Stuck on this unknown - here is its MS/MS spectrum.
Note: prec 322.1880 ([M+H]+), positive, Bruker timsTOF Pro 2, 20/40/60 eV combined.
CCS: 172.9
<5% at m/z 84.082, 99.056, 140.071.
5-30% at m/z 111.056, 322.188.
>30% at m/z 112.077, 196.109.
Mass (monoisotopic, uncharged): 321.1801. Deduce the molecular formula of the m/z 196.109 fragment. C9H14N3O2+. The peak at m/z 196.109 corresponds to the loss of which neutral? C6H10N2O. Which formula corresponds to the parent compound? C15H23N5O3. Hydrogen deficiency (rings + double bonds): 7. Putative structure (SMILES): Cc1nnc(C2CN(Cc3nc(C(C)(C)C)no3)CC(C)O2)o1.
